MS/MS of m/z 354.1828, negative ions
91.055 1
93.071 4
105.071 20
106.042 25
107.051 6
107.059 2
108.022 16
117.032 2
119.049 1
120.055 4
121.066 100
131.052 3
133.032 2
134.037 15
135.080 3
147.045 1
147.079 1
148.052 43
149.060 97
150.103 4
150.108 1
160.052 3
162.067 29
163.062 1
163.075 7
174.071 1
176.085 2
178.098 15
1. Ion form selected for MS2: [M-H]-
2. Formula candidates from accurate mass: C20H25N3O3 (+1.4 ppm), C14H26N7O2P (+4.3 ppm), C20H25F4N (-6.3 ppm), C14H30ClN3O5 (+7.5 ppm); 44 CHNOPSFCl formulas within 10 ppm
3. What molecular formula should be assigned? C20H25N3O3
4. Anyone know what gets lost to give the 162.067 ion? C12H16O2
5. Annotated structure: CC(C)(C)c1ncc(NC(=O)C(C)(C)c2ccc3c(c2)OCCO3)cn1
6. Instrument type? Bruker timsTOF Pro 2
7. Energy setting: 60 eV
8. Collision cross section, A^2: 200.7
